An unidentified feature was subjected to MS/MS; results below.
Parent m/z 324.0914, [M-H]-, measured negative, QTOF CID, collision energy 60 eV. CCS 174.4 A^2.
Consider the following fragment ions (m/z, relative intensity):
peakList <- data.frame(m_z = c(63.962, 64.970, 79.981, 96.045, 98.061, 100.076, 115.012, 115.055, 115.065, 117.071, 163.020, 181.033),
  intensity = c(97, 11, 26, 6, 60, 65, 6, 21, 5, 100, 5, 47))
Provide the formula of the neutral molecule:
C15H19NO5S
SMILES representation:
O=C(O)C(NS(=O)(=O)C1CC1c1ccccc1)C1CCCO1
